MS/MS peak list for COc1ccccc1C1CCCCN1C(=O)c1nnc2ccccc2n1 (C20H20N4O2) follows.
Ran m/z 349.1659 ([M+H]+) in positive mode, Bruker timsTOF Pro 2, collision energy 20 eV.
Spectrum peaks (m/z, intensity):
121.0655 231
158.0356 23
175.0622 203
175.1128 110
187.0622 199
213.1100 25
241.1091 148
321.1635 21
331.1562 25
349.1667 999
